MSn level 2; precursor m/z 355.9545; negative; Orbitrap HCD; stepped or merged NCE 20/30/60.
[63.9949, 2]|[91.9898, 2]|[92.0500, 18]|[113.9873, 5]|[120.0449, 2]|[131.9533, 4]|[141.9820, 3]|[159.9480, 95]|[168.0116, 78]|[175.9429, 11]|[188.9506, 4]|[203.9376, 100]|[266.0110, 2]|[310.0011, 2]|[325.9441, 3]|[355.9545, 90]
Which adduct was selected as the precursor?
[M-H]-
Which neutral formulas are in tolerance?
C8H10Cl2N5O3PS (-0.4 ppm), C10H7ClF3N3O2S2 (-0.7 ppm), C14H9Cl2NO4S (-3.2 ppm); 47 CHNOPSFCl formulas within 5 ppm
From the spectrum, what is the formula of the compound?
C14H9Cl2NO4S
Which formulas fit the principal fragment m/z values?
325.9441 C13H6Cl2NO3S-, 188.9506 C7H3Cl2O2-, 168.0116 C7H6NO2S-, 92.0500 C6H6N-
List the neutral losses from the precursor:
CH2O (formaldehyde) to 325.9441
Which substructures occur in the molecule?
amide; sulfone; phenol; benzene ring; aryl chloride
Top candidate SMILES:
Clc1cc(C(=O)N2CS(=O)(=O)c3ccccc32)cc(Cl)c1O
Molecule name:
Dotinurad
